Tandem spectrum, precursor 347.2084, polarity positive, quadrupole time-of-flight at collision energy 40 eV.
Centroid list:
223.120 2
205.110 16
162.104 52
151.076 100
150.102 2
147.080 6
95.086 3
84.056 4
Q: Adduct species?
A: [M+H]+
Q: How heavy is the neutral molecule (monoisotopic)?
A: 346.2005
Q: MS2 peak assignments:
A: 205.110 C10H13N4O+, 162.104 C9H12N3+, 151.076 C9H11O2+, 84.056 C3H6N3+
Q: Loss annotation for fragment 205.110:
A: C8H14O2
Q: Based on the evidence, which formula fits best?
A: C18H26N4O3
Q: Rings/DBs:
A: 8
Q: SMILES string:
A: CCc1cc(C(=O)NCC2CC(c3nncn3C)CC2O)oc1CC
